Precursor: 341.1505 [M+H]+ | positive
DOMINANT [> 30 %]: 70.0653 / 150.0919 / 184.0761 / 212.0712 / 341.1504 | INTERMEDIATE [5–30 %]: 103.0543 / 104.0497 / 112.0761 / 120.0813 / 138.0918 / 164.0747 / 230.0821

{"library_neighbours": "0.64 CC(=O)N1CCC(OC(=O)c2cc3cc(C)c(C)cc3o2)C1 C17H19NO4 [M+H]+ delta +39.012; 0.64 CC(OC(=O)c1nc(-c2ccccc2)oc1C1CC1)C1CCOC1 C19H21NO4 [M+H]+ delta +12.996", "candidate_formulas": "C18H25ClO4 (-2.7 ppm), C19H20N2O4 (+2.7 ppm), C19H20F4O (-5.3 ppm), C14H29ClN2OS2 (+6.6 ppm), C16H22ClFN4O (-10.0 ppm); 63 CHNOPSFCl formulas within 10 ppm", "formula": "C19H20N2O4", "name": "1-acetylpyrrolidin-3-yl 5-cyclopropyl-2-phenyl-1,3-oxazole-4-carboxylate", "smiles": "CC(=O)N1CCC(OC(=O)c2nc(-c3ccccc3)oc2C2CC2)C1", "instrument": "Bruker timsTOF Pro 2", "collision_energy": "stepped 20/40/60 eV", "ccs": "177.6"}
